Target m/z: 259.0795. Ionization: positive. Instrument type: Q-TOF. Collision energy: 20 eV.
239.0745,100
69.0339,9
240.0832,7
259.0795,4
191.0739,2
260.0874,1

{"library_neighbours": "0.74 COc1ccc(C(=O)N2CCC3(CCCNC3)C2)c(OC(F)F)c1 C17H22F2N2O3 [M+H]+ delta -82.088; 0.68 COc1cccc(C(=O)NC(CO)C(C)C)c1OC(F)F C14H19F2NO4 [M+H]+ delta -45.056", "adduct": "[M+H-CH3OH]+", "neutral_mass": "290.0991", "formula": "C11H13F3N4O2", "precursor_ion": "C10H10F3N4O+", "fragments": "240.0832 C10H10F2N4O+; 239.0745 C10H9F2N4O+", "smiles": "COC(C)(C)c1nc(-c2cn(C)nc2C(F)(F)F)no1", "name": "5-(2-methoxypropan-2-yl)-3-[1-methyl-3-(trifluoromethyl)-1H-pyrazol-4-yl]-1,2,4-oxadiazole"}
